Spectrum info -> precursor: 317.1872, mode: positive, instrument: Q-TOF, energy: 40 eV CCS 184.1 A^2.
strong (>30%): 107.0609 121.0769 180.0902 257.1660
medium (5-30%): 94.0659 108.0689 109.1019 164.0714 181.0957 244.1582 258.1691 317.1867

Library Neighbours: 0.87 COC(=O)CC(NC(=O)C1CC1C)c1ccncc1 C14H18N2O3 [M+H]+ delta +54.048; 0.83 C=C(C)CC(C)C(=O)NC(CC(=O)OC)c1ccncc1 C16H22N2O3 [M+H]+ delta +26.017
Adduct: [M+H]+
Candidate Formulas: C16H29O4P (-1.3 ppm), C18H24N2O3 (+3.9 ppm), C13H25ClN6O (+6.6 ppm), C13H24F4N2O2 (+8.0 ppm); 26 CHNOPSFCl formulas within 10 ppm
Formula: C18H24N2O3
Groups: ester, amide, methoxy, pyridine
Smiles: COC(=O)CC(NC(=O)CC1CC2CCC1C2)c1ccncc1
